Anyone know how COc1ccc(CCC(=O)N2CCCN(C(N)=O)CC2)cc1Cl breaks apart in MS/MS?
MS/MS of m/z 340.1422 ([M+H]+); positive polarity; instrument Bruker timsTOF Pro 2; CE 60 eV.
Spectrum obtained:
[73.0767, 3][C3H9N2+] [77.0389, 30][C6H5+] [84.0807, 11][C5H10N+]
[85.0770, 3][C4H9N2+] [98.0851, 3][C5H10N2+] [99.0558, 16][C4H7N2O+]
[99.0925, 11][C5H11N2+] [101.1083, 42][C5H13N2+] [103.0557, 2][C8H7+]
[105.0346, 26][C7H5O+] [127.0876, 12][C6H11N2O+] [132.0593, 3]
[134.0733, 3] [155.0267, 100][C8H8ClO+]
Collision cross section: 167.2
